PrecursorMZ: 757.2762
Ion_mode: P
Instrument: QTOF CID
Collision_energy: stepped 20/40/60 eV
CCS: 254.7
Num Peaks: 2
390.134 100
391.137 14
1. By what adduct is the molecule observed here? [2M+Na]+
2. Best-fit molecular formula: C19H18FN5O2
3. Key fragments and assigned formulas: 390.134 C19H18FN5NaO2+
